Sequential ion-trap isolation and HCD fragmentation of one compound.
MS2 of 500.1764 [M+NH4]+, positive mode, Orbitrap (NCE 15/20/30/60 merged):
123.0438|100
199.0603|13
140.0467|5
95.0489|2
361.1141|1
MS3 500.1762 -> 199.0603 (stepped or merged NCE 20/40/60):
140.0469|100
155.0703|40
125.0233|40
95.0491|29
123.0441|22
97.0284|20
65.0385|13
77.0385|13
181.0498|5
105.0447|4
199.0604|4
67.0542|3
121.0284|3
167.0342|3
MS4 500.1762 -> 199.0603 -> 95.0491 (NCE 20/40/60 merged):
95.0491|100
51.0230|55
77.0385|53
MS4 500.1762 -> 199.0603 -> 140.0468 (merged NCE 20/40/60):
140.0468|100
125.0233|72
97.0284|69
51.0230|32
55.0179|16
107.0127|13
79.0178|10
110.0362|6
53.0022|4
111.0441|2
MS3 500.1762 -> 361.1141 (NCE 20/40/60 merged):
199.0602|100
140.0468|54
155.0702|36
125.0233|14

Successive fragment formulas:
C22H30NO12+ -(C13H19NO7)-> C9H11O5+ -(C3H4O4)-> C6H7O+
C22H30NO12+ -(C13H19NO7)-> C9H11O5+ -(C2H3O2)-> C7H8O3+
FORMULA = C22H26O12
SMILES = COc1cc(C(=O)OCc2ccc(OC3OC(CO)C(O)C(O)C3O)c(O)c2)cc(OC)c1O
